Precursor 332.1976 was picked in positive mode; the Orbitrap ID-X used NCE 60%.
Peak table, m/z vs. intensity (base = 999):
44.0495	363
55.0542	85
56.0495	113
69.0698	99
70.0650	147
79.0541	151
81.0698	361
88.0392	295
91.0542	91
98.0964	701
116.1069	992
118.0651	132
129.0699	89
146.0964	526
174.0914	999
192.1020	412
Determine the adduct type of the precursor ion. [M+H]+
How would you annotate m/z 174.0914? C11H12NO+
What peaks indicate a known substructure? 91.0542 = benzyl/tropylium; 70.0650 = pyrrolinium (proline/pyrrolidine immonium)
Provide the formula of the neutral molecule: C18H25N3O3
Can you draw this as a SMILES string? O=C(NCc1cccc(N2CCCC2=O)c1)N1CCCC(CO)C1
